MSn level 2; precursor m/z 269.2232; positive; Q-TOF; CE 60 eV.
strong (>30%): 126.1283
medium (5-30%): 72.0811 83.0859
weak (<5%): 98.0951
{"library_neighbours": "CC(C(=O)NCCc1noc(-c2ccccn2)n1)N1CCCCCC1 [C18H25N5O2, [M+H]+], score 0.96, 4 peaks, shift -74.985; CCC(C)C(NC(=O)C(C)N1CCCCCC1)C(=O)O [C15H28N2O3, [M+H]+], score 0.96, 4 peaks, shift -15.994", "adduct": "[M+H]+", "candidate_formulas": "C15H28N2O2 (+3.2 ppm), C8H25FN8O (+8.9 ppm)", "formula": "C15H28N2O2", "precursor_ion": "C15H29N2O2+", "fragments": "126.1283 C8H16N+, 83.0859 C6H11+, 72.0811 C4H10N+", "groups": "amide; alcohol; tertiary amine", "smiles": "CC(C(=O)NC1CCC(O)CC1)N1CCCCCC1"}
